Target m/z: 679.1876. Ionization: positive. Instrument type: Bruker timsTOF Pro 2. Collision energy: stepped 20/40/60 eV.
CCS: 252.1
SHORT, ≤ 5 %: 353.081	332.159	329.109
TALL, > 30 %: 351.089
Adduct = [2M+Na]+
Neutral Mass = 328.0994
Formula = C16H16N4O2S
